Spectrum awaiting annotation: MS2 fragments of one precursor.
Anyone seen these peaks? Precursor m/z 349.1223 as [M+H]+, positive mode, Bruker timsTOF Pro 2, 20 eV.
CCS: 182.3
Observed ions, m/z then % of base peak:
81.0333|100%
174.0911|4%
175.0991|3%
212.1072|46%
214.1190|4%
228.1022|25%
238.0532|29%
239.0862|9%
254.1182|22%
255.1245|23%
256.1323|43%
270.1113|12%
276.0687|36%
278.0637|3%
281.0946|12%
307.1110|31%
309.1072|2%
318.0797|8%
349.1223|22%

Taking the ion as [M+H]+, the neutral mass is 349.1223 - 1.0073 = 348.1150 Da.
Of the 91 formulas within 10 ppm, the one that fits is C17H20N2O4S (+1.9 ppm, RDBE 9).
Going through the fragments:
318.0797 C16H16NO4S+, loss of methylamine (CH5N)
307.1110 C15H19N2O3S+, loss of ketene (C2H2O)
281.0946 C13H17N2O3S+, loss of C4H4O
276.0687 C14H14NO3S+, loss of C3H7NO
239.0862 C11H15N2O2S+, loss of C6H6O2
238.0532 C11H12NO3S+, loss of C6H9NO
81.0333 C5H5O+, loss of C12H16N2O3S
Annotation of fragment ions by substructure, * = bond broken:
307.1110 *N1c2ccc(S(=O)(=O)N(C)Cc3ccoc3)cc2CC1C
281.0946 *CN(C)S(=O)(=O)c1ccc2c(c1)CC(C)N2C(C)=O
239.0862 *CN(C)S(=O)(=O)c1ccc2c(c1)CC(C)N2*
238.0532 *S(=O)(=O)c1ccc2c(c1)CC(C)N2C(C)=O
Solution: 1-acetyl-N-[(furan-3-yl)methyl]-N,2-dimethyl-2,3-dihydro-1H-indole-5-sulfonamide (C17H20N2O4S), SMILES CC(=O)N1c2ccc(S(=O)(=O)N(C)Cc3ccoc3)cc2CC1C.
